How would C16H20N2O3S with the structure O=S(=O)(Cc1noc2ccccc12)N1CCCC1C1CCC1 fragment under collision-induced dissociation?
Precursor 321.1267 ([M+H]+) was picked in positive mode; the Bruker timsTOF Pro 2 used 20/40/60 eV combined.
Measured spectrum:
    m/z (Th)          int        label
--------------------------------------
     67.0546            9        C5H7+
     77.0389           39        C6H5+
     79.0543            7        C6H7+
     81.0704           12        C6H9+
     96.0812           11      C6H10N+
    102.0340           18       C7H4N+
    104.0501           19       C7H6N+
    105.0339            8
    107.0859            4       C8H11+
    109.1017          100       C8H13+
    124.1127           12      C8H14N+
    130.0405            4
    132.0449           83      C8H6NO+
    138.1283            8
    161.0713            5
    172.0796           20    C8H14NOS+
    213.0338           38
    225.0336           24   C9H9N2O3S+
    257.1653            6
    321.1275           16 C16H21N2O3S+
